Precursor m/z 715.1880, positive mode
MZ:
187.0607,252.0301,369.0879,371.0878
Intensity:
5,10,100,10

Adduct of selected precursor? [2M+Na]+
State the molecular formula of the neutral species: C17H18N2O4S
Give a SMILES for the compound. COc1cc(S(=O)(=O)N2CCc3ccccc32)ccc1NC(C)=O
Which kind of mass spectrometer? Bruker timsTOF Pro 2
Energy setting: 40 eV
Collision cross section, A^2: 253.6
